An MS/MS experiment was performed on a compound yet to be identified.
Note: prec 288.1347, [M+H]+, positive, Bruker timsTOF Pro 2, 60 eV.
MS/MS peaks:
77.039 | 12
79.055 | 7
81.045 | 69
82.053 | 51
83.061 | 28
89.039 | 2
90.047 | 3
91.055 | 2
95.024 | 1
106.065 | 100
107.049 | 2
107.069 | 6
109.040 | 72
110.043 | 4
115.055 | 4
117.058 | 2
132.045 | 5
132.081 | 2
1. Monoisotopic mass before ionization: 287.1270
2. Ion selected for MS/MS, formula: C15H18N3O3+
3. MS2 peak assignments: 109.040 C5H5N2O+; 106.065 C7H8N+; 83.061 C4H7N2+; 82.053 C4H6N2+; 81.045 C4H5N2+
4. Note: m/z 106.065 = C7H8N+
5. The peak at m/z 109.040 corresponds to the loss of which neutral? C10H13NO2
6. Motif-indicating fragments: 91.055 = benzyl/tropylium, 77.039 = phenyl
7. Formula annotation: C15H17N3O3
8. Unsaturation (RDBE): 9
9. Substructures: carboxylic acid, amide, benzene ring, imidazole
10. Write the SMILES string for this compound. CC(Cc1ccc(NC(=O)c2cncn2C)cc1)C(=O)O
11. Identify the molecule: 2-methyl-3-[4-(1-methyl-1H-imidazole-5-amido)phenyl]propanoic acid
